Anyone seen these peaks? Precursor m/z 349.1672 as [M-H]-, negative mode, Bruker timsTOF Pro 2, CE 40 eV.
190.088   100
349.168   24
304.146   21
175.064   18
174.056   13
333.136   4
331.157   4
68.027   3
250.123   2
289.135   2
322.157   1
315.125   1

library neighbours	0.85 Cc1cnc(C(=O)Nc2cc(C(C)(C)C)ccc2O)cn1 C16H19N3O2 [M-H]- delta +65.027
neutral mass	350.1743
formula	C20H22N4O2
smiles	CC(C)(C)c1ccc(O)c(NC(=O)c2cccc(Cn3cncn3)c2)c1
